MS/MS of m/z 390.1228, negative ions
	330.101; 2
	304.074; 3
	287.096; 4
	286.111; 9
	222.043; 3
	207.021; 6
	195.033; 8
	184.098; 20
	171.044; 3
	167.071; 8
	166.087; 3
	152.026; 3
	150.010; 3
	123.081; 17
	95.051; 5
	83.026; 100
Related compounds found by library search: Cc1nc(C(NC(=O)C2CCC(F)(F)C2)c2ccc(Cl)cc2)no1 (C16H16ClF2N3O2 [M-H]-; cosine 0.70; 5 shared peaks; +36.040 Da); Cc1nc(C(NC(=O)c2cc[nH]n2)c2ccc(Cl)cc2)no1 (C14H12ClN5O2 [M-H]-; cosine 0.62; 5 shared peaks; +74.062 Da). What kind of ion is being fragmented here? [M-H]-. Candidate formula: C19H22ClN3O4. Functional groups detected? carboxylic acid; amide; benzene ring; aryl chloride. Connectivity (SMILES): Cc1nc(C(NC(=O)CC2CCC(C(=O)O)CC2)c2ccc(Cl)cc2)no1. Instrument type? Bruker timsTOF Pro 2. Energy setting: 40 eV. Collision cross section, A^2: 191.1.
